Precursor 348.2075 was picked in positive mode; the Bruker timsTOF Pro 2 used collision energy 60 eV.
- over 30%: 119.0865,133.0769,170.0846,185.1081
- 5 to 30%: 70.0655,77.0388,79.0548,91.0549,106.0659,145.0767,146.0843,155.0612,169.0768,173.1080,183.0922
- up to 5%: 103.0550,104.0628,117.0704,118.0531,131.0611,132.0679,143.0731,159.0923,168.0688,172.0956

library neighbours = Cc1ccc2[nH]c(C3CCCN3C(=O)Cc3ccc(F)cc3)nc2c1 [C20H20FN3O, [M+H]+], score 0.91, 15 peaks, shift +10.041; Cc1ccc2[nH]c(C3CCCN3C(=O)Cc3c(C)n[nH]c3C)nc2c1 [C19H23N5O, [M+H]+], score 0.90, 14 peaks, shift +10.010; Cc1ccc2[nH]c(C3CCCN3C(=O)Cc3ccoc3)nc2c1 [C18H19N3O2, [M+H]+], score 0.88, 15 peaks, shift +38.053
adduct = [M+H]+
formula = C22H25N3O
fragments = 185.1081 C12H13N2+; 183.0922 C12H11N2+; 170.0846 C11H10N2+; 133.0769 C8H9N2+; 119.0865 C9H11+
groups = amide, benzene ring, pyrrolidine, imidazole
name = 2-(2,5-dimethylphenyl)-1-[2-(5-methyl-1H-1,3-benzodiazol-2-yl)pyrrolidin-1-yl]ethan-1-one
smiles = Cc1ccc(C)c(CC(=O)N2CCCC2c2nc3cc(C)ccc3[nH]2)c1
